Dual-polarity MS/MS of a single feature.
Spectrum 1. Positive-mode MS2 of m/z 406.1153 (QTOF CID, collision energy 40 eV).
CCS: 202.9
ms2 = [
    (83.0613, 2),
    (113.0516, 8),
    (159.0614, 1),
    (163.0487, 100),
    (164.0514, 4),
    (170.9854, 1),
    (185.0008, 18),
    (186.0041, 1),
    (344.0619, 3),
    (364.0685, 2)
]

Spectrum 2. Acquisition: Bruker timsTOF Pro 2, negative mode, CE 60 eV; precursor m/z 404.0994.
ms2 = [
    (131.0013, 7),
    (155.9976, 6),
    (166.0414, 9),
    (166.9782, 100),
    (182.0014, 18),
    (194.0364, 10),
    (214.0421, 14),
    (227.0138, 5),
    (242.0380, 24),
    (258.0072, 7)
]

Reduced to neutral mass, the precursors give 405.1080 from 406.1153 as [M+H]+, 405.1067 from 404.0994 as [M-H]-.
Formula: C17H19ClF3N3O3
Fragments: from the [M+H]+ precursor, 185.0008 C8H6ClO3+; 163.0487 C6H6F3N2+
Smiles: COc1cc(C(=O)NC(c2cnn(C)c2)C(F)(F)F)cc(Cl)c1OC(C)C
Name: 3-chloro-5-methoxy-4-(propan-2-yloxy)-N-[2,2,2-trifluoro-1-(1-methyl-1H-pyrazol-4-yl)ethyl]benzamide
